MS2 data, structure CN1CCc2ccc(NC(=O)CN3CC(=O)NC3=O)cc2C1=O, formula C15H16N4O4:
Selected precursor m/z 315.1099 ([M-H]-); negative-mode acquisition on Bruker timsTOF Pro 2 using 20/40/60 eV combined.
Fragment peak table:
[173.0721,5];[175.0879,77];[201.0666,8];[244.1102,29];[272.1043,20];[315.1111,100]
Collision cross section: 182.9
